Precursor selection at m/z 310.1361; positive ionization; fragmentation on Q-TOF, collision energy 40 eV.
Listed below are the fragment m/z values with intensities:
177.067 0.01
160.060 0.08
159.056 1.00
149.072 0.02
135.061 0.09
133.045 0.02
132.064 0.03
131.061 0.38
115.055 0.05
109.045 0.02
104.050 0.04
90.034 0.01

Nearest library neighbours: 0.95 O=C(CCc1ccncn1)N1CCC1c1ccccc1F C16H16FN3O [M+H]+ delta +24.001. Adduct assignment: [M+H]+. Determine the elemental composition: C18H16FN3O. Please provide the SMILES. Cc1nc2c(C(=O)NC3CC3c3ccc(F)cc3)cccc2[nH]1.
